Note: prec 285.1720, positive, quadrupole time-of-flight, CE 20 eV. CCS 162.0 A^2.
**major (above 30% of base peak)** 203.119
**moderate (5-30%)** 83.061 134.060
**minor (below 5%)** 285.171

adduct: [M+H]+
candidate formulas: C14H25N2O2P (-2.3 ppm), C16H20N4O (+3.6 ppm), C12H25FO6 (+4.2 ppm), C12H26ClFN2O2 (-6.9 ppm), C9H17FN10 (+9.0 ppm); 16 CHNOPSFCl formulas within 10 ppm
formula: C16H20N4O
smiles: Cn1ccnc1C1CCCN1Cc1ccc(C(N)=O)cc1
name: 4-{[2-(1-methyl-1H-imidazol-2-yl)pyrrolidin-1-yl]methyl}benzamide
